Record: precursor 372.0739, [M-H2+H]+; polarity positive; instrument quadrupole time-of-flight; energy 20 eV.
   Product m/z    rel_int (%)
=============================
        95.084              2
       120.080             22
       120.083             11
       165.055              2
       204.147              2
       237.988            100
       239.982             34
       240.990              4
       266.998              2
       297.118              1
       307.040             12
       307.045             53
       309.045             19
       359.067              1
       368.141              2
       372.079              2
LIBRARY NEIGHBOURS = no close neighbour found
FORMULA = C16H15ClF3N3O2
PRECURSOR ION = C16H14ClF3N3O2+
NAME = 3-chloro-5-[2-(1H-pyrrol-2-yl)pyrrolidine-1-carbonyl]-2-(2,2,2-trifluoroethoxy)pyridine
SMILES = C1CC(c2ccc[nH]2)N(C(=O)c2cnc(OCC(F)(F)F)c(Cl)c2)C1
